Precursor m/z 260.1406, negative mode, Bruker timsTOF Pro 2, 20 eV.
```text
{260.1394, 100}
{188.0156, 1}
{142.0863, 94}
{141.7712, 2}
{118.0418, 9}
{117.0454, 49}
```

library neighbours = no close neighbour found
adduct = [M-H]-
formula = C14H19N3O2
rdbe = 7
groups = amide; alcohol; pyridine; imidazole
smiles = CC(C)CC(CO)NC(=O)c1cnc2ccccn12
